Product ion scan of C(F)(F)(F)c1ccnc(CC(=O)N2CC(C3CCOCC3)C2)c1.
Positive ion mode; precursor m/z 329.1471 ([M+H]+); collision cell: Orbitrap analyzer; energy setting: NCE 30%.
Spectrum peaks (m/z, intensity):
{"mzs": [79.0540, 81.0697, 95.0853, 107.0853, 124.1119, 142.1223, 178.0472, 187.0475, 188.0315, 206.0421, 217.0582, 329.1465], "intensities": [56, 89, 103, 60, 68, 1000, 332, 92, 926, 114, 268, 395]}
